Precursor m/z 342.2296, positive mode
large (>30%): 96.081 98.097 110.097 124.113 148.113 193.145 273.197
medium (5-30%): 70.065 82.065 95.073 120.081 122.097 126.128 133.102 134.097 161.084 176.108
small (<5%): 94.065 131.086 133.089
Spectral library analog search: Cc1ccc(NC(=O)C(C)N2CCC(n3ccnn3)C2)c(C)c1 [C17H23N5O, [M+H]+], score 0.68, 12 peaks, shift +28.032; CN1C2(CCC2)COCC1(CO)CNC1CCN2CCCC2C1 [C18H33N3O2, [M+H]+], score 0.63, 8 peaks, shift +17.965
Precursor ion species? [M+H]+
Which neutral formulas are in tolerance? C11H29ClFN9 (+1.4 ppm), C19H27N5O (+2.2 ppm), C13H29F2N5O3 (-4.5 ppm), C14H27F4N5 (+6.1 ppm), C13H32ClN5O3 (+8.7 ppm); 17 CHNOPSFCl formulas within 10 ppm
Determine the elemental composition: C19H27N5O
Parent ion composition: C19H28N5O+
Neutral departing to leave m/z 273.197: C2H3N3
Rings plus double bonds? 9
Connectivity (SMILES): Cc1cccc(C)c1NC(=O)C(C)N1CCC(Cn2ccnn2)CC1
Which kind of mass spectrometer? Bruker timsTOF Pro 2
Energy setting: 40 eV
Collision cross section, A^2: 185.4
